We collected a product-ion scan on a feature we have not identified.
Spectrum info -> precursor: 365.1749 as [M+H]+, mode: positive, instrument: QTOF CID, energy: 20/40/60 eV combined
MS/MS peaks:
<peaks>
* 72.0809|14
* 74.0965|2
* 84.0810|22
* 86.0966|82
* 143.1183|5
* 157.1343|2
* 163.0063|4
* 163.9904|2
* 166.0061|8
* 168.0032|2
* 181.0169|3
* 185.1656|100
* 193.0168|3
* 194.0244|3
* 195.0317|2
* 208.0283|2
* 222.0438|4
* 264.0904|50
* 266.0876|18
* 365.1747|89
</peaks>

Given [M+H]+, one obtains M = 365.1749 - 1.0073 = 364.1676 Da.
formula_candidates=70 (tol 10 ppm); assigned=C18H25ClN4O2; error=+2.8 ppm; rdbe=8
Key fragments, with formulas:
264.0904 C13H15ClN3O+, loss of C5H11NO
185.1656 C10H21N2O+, loss of C8H5ClN2O
86.0966 C5H12N+, loss of C13H14ClN3O2
84.0810 C5H10N+, loss of C13H16ClN3O2
72.0809 C4H10N+, loss of C14H16ClN3O2
Fragment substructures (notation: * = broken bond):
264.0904 *CN(CCC)Cc1nc2cc(Cl)ccc2c(=O)[nH]1
185.1656 *CN(CCC)CC(=O)NCC(C)C
86.0966 *CN(C*)CCC
84.0810 *CN(C*)CCC
Structure: CCCN(CC(=O)NCC(C)C)Cc1nc2cc(Cl)ccc2c(=O)[nH]1 (C18H25ClN4O2).
